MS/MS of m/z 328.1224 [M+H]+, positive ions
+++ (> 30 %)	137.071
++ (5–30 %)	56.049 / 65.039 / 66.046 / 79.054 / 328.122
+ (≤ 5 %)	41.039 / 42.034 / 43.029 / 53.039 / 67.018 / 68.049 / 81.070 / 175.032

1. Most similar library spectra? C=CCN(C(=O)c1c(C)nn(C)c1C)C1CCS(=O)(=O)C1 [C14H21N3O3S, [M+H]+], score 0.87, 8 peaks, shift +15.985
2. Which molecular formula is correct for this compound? C16H17N5OS
3. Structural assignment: c1cnc(-c2ccsc2)c(CNC(=O)c2c(C)nn(C)c2C)n1
4. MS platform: Orbitrap ID-X, MSn scans merged into one pseudo-MS2
5. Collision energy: stepped or merged NCE 15/20/40/60
